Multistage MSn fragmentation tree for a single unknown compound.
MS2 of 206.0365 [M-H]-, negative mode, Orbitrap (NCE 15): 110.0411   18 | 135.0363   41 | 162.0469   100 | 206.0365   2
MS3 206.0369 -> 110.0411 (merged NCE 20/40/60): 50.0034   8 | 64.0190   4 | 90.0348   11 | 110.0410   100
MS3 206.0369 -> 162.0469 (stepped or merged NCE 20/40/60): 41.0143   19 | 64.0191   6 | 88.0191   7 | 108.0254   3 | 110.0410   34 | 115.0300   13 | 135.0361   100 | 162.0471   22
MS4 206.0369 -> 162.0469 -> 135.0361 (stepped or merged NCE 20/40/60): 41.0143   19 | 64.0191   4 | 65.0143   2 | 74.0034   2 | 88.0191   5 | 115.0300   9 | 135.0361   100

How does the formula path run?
C9H5FN3O2- -(CO2)-> C8H5FN3- -(CHN)-> C7H4FN2-
Molecular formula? C9H6FN3O2. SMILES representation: O=C(O)c1cnn(-c2ccc(F)cc2)n1. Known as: 2-(4-fluorophenyl)-2H-1,2,3-triazole-4-carboxylic acid.
